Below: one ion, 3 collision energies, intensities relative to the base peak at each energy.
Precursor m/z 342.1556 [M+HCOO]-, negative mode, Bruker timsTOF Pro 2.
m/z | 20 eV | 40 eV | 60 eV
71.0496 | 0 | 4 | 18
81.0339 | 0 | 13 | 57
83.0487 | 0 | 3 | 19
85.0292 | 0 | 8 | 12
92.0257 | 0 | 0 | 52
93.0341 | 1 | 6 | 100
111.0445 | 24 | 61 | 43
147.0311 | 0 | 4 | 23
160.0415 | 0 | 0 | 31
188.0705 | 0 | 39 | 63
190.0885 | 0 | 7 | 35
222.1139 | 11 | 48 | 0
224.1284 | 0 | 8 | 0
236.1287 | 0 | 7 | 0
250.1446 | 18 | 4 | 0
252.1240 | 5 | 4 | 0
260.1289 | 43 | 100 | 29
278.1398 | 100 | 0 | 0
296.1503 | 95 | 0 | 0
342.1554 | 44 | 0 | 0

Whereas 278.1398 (C15H20NO4-) is the most intense fragment under gentle conditions, 93.0341 (C6H5O-) prevails under harsh ones.
- Determine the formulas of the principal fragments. 296.1503 C15H22NO5-; 278.1398 C15H20NO4-; 260.1289 C15H18NO3-; 250.1446 C14H20NO3-; 222.1139 C12H16NO3-; 190.0885 C11H12NO2-; 160.0415 C9H6NO2-; 111.0445 C6H7O2-
- Formula: C15H23NO5
- Structural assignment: CC1(C)C(NC(=O)C2=CC(O)C(O)C(O)C2)C2CCOC21
